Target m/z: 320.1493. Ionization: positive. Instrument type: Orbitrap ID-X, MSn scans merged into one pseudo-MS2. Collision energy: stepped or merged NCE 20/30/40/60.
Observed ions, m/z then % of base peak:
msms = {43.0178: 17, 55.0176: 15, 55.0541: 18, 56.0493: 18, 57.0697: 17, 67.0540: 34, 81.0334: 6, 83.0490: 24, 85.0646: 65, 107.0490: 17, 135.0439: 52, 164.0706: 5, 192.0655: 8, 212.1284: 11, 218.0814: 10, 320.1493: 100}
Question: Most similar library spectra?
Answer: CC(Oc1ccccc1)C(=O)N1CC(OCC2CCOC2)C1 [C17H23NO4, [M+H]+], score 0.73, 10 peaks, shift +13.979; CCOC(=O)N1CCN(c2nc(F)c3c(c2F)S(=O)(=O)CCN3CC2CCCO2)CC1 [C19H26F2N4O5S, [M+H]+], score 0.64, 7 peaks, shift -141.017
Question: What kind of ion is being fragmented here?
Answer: [M+H]+
Question: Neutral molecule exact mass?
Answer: 319.1420
Question: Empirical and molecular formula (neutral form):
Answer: C17H21NO5
Question: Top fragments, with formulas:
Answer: 135.0439 C8H7O2+, 85.0646 C5H9O+, 83.0490 C5H7O+, 67.0540 C5H7+, 55.0541 C4H7+
Question: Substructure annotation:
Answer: amide; benzene ring
Question: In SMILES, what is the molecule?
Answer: O=C(C1COc2ccccc2O1)N1CC(OCC2CCOC2)C1
